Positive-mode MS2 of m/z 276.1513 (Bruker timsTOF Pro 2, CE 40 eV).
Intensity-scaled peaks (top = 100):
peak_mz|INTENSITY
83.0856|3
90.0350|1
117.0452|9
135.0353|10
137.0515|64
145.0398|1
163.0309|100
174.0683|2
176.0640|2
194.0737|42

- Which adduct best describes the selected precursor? [M+H]+
- Theoretical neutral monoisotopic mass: 275.1434
- Which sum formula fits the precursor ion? C15H19FN3O+
- Determine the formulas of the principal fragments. 194.0737 C9H9FN3O+; 163.0309 C8H4FN2O+; 137.0515 C7H6FN2+; 135.0353 C7H4FN2+; 117.0452 C7H5N2+; 83.0856 C6H11+
- Calculated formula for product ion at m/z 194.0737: C9H9FN3O+
- The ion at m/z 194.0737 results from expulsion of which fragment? C6H10
- Assigned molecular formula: C15H18FN3O
- IHD? 8
- Moieties: amide, benzene ring, imidazole, aryl fluoride
- Elucidated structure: CN(C(=O)c1ccc2[nH]cnc2c1F)C1(C)CCCC1
